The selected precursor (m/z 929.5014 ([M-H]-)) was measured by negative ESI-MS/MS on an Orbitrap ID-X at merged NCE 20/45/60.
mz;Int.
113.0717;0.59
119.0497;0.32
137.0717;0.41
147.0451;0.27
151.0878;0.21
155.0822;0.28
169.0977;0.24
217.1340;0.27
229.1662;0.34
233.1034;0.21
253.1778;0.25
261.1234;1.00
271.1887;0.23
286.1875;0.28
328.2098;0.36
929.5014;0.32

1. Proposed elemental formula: C46H66N12O9
2. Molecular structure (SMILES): c1ccccc1CC(NC(=O)C1CCCN1C(=O)C(Cc1cnc[nH]1)NC(=O)C(NC(=O)C(Cc1ccc(O)cc1)NC(=O)C(NC(=O)C(N)CCCN=C(N)N)C(C)C)C(C)CC)C(=O)O
3. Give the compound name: Angiotensin iii
